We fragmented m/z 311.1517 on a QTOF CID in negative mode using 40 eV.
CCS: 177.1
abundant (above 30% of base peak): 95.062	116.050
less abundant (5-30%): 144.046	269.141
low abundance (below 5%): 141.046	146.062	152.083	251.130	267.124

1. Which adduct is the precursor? [M-H]-
2. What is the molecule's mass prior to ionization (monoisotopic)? 312.1586
3. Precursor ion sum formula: C17H19N4O2-
4. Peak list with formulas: 144.046 C9H6NO-; 116.050 C8H6N-; 95.062 C5H7N2-
5. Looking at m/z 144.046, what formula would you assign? C9H6NO-
6. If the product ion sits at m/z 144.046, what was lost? C8H13N3O
7. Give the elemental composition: C17H20N4O2
8. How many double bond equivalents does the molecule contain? 10
9. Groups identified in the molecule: amide, benzene ring, pyrazole
10. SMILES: CC(=O)N1c2ccccc2CC1C(=O)NCc1cc(C)nn1C
